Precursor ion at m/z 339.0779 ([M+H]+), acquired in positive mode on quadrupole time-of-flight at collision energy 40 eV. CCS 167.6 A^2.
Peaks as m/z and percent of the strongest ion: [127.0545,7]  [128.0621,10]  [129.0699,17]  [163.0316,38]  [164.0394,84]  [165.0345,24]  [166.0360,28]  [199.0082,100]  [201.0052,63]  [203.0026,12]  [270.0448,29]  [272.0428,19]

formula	C15H16Cl2N4O
rdbe	9
groups	amide; benzene ring; pyrrolidine; aryl chloride
smiles	O=C(CCn1cncn1)N1CCCC1c1ccc(Cl)c(Cl)c1
